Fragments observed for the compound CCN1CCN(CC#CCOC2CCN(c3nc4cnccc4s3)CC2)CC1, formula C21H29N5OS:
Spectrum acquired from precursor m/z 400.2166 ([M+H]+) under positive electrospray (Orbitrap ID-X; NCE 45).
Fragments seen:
tall	70.065 [C4H8N+], 84.081 [C5H10N+], 112.099 [C6H12N2+], 127.123 [C7H15N2+], 164.028 [C7H6N3S+], 218.075 [C11H12N3S+], 234.070 [C11H12N3OS+], 288.117 [C15H18N3OS+], 400.217 [C21H30N5OS+]
medium	58.065 [C3H8N+], 72.081 [C4H10N+], 99.091 [C5H11N2+], 108.081 [C7H10N+], 111.092 [C6H11N2+], 113.107 [C6H13N2+], 190.043 [C9H8N3S+]
